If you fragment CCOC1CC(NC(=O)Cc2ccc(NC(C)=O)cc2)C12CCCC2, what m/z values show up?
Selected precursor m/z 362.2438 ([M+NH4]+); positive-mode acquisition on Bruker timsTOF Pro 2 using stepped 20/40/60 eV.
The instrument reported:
m/e | INTENSITY | annotation
77.039 | 7 | C6H5+
79.055 | 39 | C6H7+
81.070 | 3 | C6H9+
91.055 | 2 | C7H7+
106.066 | 26 | C7H8N+
107.086 | 26 | C8H11+
109.103 | 3 | C8H13+
124.113 | 72 | C8H14N+
148.077 | 12 | C9H10NO+
153.129 | 4 | C10H17O+
176.072 | 17 | C10H10NO2+
193.099 | 21 | 
205.098 | 5 | C11H13N2O2+
299.176 | 100 | C18H23N2O2+
345.218 | 60 | C20H29N2O3+
CCS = 199.1
